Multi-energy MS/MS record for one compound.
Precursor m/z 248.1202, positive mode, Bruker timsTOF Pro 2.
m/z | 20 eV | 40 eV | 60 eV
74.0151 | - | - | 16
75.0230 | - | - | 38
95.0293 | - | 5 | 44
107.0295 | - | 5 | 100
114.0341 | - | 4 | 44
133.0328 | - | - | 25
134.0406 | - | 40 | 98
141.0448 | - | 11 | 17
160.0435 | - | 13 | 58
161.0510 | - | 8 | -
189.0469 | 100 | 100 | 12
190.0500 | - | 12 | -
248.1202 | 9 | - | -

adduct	[M+H]+
formula	C13H14FN3O
smiles	CC(C)NC(=O)c1ccn(-c2ccccc2F)n1
